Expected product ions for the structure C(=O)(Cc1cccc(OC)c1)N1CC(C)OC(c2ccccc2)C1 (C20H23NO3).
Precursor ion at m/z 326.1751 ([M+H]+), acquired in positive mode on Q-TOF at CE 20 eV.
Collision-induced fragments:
# 30-100%
178.123 / 326.176 / 160.113 / 308.165
# 5-30%
121.065 / 207.102
# 0-5%
223.112 / 280.170
Collision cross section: 184.3
